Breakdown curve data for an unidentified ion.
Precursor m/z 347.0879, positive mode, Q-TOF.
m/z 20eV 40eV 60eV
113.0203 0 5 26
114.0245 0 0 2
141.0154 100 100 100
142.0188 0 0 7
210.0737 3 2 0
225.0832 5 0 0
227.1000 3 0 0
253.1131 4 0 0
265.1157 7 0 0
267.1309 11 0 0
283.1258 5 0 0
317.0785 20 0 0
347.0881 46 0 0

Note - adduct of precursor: [M+H]+
Note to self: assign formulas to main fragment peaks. 317.0785 C13H15F2N2O3S+; 141.0154 C7H3F2O+; 113.0203 C6H3F2+
Molecular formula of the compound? C14H16F2N2O4S
Structure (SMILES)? O=C(c1c(F)cccc1F)N1CCN(S(=O)(=O)C2COC2)CC1
